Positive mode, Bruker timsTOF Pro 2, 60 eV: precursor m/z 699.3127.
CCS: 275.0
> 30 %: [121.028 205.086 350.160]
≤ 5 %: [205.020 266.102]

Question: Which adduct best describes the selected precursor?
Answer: [2M+H]+
Question: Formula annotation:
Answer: C18H23NO6
Question: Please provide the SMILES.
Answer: O=C(c1ccc(OC2CCOCC2)cc1)N1CCC(O)(C(=O)O)CC1
